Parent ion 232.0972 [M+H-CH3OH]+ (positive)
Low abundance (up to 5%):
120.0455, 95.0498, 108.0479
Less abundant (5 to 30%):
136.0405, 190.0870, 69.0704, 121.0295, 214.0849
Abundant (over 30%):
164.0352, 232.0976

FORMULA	C14H17NO4
SMILES	COC1(CC(=O)Nc2ccc(C(=O)O)cc2)CCC1
INSTRUMENT	Bruker timsTOF Pro 2
COLLISION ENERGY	20 eV
CCS	154.3
